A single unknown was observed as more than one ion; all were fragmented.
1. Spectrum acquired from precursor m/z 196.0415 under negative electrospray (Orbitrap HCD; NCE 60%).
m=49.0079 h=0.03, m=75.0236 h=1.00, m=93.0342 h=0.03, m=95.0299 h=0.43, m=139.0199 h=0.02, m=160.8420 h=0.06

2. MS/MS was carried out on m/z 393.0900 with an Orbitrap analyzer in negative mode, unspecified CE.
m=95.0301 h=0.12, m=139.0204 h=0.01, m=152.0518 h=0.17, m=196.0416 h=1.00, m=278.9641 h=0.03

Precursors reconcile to 197.0488 from 196.0415 as [M-H]-; 197.0486 from 393.0900 as [2M-H]-.
Q: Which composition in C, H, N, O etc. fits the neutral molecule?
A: C9H8FNO3
Q: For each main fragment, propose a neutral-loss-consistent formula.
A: from the [M-H]- precursor, 95.0299 C6H4F-, 75.0236 C6H3-
Q: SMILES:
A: O=C(O)CNC(=O)c1cccc(F)c1
